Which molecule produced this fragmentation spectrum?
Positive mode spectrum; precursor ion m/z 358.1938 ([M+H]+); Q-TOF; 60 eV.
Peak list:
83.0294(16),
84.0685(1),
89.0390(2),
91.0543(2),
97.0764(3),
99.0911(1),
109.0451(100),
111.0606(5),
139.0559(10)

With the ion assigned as [M+H]+, the free molecule has mass 358.1938 - 1.0073 = 357.1865.
Q: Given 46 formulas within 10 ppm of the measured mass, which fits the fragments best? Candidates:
C17H25F2N3O3 +0.4 ppm, 100%
C20H24FN3O2 +3.6 ppm, 100%
C15H25ClFN7 +5.9 ppm, 100%
C13H21F2N9O +7.9 ppm, 100%
C20H24FN3O2 or C17H25F2N3O3? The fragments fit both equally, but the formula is C20H24FN3O2 (+3.6 ppm, RDBE 10).
The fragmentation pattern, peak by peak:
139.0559 C8H8FO+, loss of C12H17N3O
111.0606 C7H8F+, loss of C13H17N3O2
109.0451 C7H6F+, loss of C13H19N3O2; fluorobenzyl
83.0294 C5H4F+, loss of C15H21N3O2
Putative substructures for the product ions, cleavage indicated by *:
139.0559 *Cc1cc(F)ccc1OC
111.0606 *Cc1cc(F)ccc1*
109.0451 *Cc1cc(F)ccc1*
Record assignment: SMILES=COc1ccc(F)cc1CN1CCN(CC(=O)Nc2ccccc2)CC1; formula=C20H24FN3O2
